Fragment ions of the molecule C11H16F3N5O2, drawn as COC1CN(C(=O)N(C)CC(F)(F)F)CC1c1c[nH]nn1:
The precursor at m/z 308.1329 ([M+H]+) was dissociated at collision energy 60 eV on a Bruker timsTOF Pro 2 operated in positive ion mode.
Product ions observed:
(70.029 4) = C3H4NO+;
(77.039 10);
(78.035 5);
(79.055 4);
(80.050 100);
(90.036 95);
(92.050 49);
(93.058 20);
(94.029 3) = C5H4NO+;
(94.066 33) = C6H8N+;
(96.045 15) = C5H6NO+;
(96.056 52) = C4H6N3+;
(100.040 19) = C4H6NO2+;
(107.061 7);
(108.045 15) = C6H6NO+;
(109.040 3) = C5H5N2O+;
(109.053 4);
(110.060 3) = C6H8NO+;
(117.045 11) = C4H6FN2O+;
(140.033 14) = C4H5F3NO+
